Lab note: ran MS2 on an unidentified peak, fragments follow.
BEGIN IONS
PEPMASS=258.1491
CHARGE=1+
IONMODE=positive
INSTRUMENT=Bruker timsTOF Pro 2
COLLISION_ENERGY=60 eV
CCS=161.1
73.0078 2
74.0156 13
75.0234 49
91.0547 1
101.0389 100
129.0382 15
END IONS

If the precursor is [M+H]+, then M = 258.1491 - 1.0073 = 257.1418 Da.
12 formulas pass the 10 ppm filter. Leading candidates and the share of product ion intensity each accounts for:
C7H21FN5O2P +0.5 ppm, 7%
C16H19NO2 +1.0 ppm, 92%
C9H19N7S -1.7 ppm, 35%
C9H16FN7O +7.0 ppm, 44%
Selected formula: C16H19NO2 (error +1.0 ppm, RDBE 8).
Main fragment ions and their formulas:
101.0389 C8H5+, loss of C8H15NO2
75.0234 C6H3+, loss of C10H17NO2
74.0156 C6H2+, loss of C10H18NO2
Substructures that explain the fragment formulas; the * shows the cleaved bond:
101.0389 *c1ccc(C#C)cc1
75.0234 *c1ccc(*)cc1
74.0156 *c1ccc(*)cc1
Solution: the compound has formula C16H19NO2 and SMILES C#Cc1ccc(C(=O)N2CCCC2C(O)CC)cc1.
